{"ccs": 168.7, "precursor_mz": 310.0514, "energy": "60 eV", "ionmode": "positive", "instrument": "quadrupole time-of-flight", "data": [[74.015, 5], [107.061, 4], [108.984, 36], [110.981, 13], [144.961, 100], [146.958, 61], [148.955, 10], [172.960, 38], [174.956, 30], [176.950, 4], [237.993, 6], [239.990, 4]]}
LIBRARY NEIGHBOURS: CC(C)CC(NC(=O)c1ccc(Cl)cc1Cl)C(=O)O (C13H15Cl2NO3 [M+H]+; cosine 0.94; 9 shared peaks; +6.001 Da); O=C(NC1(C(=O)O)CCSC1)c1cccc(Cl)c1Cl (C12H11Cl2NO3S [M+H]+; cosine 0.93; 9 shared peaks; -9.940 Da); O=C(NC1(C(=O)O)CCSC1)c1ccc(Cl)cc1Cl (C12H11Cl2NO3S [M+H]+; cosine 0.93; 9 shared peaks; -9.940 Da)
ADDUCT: [M+H]+
FORMULA: C14H13Cl2N3O
FRAGMENTS: 237.993 C10H6Cl2N3+; 144.961 C6H3Cl2+; 108.984 C6H2Cl+; 107.061 C6H7N2+; 74.015 C6H2+
GROUPS: amide; benzene ring; imidazole; aryl chloride
SMILES: O=C(Nc1nccn1CC1CC1)c1ccc(Cl)c(Cl)c1
